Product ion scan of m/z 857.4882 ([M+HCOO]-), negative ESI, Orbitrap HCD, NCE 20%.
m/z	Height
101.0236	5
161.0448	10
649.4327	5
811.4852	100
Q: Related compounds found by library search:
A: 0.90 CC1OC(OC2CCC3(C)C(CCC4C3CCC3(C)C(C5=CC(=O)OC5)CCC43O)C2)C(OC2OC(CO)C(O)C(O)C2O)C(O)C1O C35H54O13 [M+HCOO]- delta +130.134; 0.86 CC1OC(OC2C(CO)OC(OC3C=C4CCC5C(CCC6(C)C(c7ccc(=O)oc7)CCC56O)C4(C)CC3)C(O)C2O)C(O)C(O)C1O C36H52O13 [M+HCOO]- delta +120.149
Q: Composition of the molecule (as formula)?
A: C43H72O14
Q: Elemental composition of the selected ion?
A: C44H73O16-
Q: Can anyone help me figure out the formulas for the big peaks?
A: 811.4852 C43H71O14-, 161.0448 C6H9O5-, 101.0236 C4H5O3-
Q: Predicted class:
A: Lipids and lipid-like molecules / Prenol lipids
Q: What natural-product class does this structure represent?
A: Terpenoids; Triterpenoids
Q: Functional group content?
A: alcohol; methoxy; glycoside
Q: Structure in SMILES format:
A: COC1C=C2C3CC(C)(C)CCC3(CO)C(O)CC2(C)C2(C)CCC3C(C)(CO)C(OC4OC(C)C(O)C(OC5OC(CO)C(O)C(O)C5O)C4O)CCC3(C)C12
